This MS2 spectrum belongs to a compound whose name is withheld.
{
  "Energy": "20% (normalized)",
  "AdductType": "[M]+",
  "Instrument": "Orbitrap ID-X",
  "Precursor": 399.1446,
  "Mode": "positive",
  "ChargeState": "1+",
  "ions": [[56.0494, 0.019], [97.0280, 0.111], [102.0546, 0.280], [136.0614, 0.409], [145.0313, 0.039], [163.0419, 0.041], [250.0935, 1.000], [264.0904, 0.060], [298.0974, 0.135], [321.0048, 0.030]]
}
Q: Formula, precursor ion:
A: C15H23N6O5S+
Q: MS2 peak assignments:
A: 298.0974 C11H16N5O3S+; 264.0904 C10H18NO5S+; 250.0935 C10H12N5O3+; 163.0419 C6H11O3S+; 145.0313 C6H9O2S+; 136.0614 C5H6N5+; 102.0546 C4H8NO2+; 97.0280 C5H5O2+
Q: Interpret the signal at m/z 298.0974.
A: C11H16N5O3S+
Q: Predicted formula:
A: C15H23N6O5S+
Q: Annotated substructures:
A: carboxylic acid, alcohol, primary amine, aniline nitrogen, imidazole, pyrimidine
Q: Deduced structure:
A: C[S+](CCC(N)C(=O)O)CC1OC(n2cnc3c(N)ncnc32)C(O)C1O
Q: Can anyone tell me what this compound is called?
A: S-adenosyl-L-methionine
Q: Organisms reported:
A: Homo sapiens, Arabidopsis thaliana
